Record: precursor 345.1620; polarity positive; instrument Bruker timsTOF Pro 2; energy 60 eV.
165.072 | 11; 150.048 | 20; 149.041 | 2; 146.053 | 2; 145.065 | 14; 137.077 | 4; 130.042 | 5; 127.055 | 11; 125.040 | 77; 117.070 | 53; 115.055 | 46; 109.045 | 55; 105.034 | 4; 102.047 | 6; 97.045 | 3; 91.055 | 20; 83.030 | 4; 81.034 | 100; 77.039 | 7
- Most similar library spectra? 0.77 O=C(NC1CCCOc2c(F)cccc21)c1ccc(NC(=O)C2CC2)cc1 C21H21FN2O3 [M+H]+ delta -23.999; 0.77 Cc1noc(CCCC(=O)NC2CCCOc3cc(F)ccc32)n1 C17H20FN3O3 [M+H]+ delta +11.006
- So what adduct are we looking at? [M+H]+
- So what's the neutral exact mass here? 344.1536
- Formula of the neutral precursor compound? C19H21FN2O3
- Key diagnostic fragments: 109.045 = fluorobenzyl
- SMILES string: O=C(NC1CCCOc2c(F)cccc21)N(Cc1ccoc1)C1CC1
